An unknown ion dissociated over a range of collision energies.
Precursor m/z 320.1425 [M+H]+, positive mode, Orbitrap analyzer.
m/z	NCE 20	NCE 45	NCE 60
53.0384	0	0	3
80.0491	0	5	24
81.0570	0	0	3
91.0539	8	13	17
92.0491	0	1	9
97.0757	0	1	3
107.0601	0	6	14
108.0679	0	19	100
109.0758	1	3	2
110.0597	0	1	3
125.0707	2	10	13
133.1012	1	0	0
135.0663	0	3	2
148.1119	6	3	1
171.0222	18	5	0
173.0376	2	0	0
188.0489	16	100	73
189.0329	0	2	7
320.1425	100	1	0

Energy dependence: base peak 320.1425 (C16H22N3O2S+) at low CE -> 108.0679 (C6H8N2+) at high CE.
{"fragments": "188.0489 C6H10N3O2S+, 171.0222 C6H7N2O2S+, 108.0679 C6H8N2+, 107.0601 C6H7N2+, 91.0539 C7H7+", "formula": "C16H21N3O2S", "smiles": "c1(N)ncc(S(=O)(=O)NC(C)CCc2ccccc2)cc1C"}
